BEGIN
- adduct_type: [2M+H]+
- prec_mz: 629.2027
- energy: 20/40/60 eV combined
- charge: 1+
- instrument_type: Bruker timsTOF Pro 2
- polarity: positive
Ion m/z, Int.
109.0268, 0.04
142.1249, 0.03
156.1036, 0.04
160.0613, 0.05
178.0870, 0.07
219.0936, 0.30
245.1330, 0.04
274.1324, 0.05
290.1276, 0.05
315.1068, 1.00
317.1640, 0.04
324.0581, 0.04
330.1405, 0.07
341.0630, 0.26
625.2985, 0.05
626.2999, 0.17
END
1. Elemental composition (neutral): C13H13F3N4O2
2. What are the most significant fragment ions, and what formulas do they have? 315.1068 C13H14F3N4O2+
3. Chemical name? 8-methyl-7-(3-methylfuran-2-carbonyl)-3-(trifluoromethyl)-5H,6H,7H,8H-[1,2,4]triazolo[4,3-a]pyrazine
4. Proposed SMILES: Cc1ccoc1C(=O)N1CCn2c(nnc2C(F)(F)F)C1C
